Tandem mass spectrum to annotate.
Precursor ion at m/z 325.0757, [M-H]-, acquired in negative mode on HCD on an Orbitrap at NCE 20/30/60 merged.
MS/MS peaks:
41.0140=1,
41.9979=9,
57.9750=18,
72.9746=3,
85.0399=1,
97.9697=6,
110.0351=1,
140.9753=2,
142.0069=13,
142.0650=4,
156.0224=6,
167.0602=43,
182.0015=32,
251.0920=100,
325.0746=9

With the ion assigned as [M-H]-, the free molecule has mass 325.0757 + 1.0073 = 326.0830.
Accurate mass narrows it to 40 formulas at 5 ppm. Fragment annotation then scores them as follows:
C16H14N4O2S -2.4 ppm, 100%
C9H11FN10OS +2.4 ppm, 86%
C8H16ClFN8OS -3.2 ppm, 86%
On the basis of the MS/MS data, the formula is C16H14N4O2S (-2.4 ppm; 12 rings and double bonds).
Identify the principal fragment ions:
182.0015 C6H4N3O2S-, loss of C10H9N
156.0224 C5H6N3OS-, loss of C11H7NO
142.0069 C4H4N3OS-, loss of C12H9NO
57.9750 CNS-, loss of C15H13N3O2
41.9979 CNO-, loss of C15H13N3OS; cyanate
Substructures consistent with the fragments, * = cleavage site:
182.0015 *C(=O)CSc1nc(=O)c(C)n[nH]1
156.0224 *CSc1nc(=O)c(C)n[nH]1
142.0069 *Sc1nc(=O)c(C)n[nH]1
Note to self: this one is Cc1n[nH]c(SCC(=O)Nc2ccc3ccccc3c2)nc1=O, C16H14N4O2S.
Closely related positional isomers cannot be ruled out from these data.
